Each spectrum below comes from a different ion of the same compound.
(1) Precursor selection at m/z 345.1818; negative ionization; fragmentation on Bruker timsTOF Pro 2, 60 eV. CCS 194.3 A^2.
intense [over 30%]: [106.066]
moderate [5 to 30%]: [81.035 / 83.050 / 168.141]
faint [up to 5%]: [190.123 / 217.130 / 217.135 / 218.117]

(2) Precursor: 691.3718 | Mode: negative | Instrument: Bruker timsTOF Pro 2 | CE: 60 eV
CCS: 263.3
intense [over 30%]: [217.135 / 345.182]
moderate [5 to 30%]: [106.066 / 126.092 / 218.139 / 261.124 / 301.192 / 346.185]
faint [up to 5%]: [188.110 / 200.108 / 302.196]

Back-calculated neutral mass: 346.1891 from 345.1818 as [M-H]-, 346.1895 from 691.3718 as [2M-H]-.
MolecularFormula: C19H26N2O4. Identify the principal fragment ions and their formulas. from the [2M-H]- precursor, 345.182 C19H25N2O4-, 301.192 C18H25N2O2-, 261.124 C14H17N2O3-, 217.135 C13H17N2O-, 106.066 C7H8N-. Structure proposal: CCC(C)C(=O)N1CCCC(C(=O)Nc2cc(C(=O)O)ccc2C)C1.
